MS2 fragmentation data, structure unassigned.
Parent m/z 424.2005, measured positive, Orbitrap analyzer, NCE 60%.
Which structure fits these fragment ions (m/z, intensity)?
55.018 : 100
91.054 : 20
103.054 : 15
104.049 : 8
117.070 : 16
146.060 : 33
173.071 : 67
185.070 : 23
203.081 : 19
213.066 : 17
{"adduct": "[M+H]+", "formula": "C27H25N3O2", "rdbe": "17", "groups": "amide; benzene ring; pyrimidine", "smiles": "O=C(Cn1cnc(-c2ccccc2)cc1=O)NCCC(c1ccccc1)c1ccccc1"}
